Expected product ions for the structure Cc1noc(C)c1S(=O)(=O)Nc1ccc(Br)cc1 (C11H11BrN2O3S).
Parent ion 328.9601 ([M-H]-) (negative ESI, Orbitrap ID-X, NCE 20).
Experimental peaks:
78.9183|0.08 Br-;169.9603|0.10 C6H5BrN-;233.9220|0.02 C6H5BrNO2S-;328.9592|1.00 C11H10BrN2O3S-
